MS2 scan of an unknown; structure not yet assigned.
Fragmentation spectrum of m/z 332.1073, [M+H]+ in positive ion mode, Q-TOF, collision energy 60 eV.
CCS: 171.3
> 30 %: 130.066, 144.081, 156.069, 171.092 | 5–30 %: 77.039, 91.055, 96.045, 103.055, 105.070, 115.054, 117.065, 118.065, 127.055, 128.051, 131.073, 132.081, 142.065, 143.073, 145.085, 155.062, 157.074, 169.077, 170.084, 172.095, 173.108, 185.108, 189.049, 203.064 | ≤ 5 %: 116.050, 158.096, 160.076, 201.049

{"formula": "C16H17N3O3S", "name": "3-({[1-(2,3-dimethylphenyl)-1H-imidazol-2-yl]sulfonyl}methyl)-5-methyl-1,2-oxazole", "smiles": "Cc1cc(CS(=O)(=O)c2nccn2-c2cccc(C)c2C)no1"}
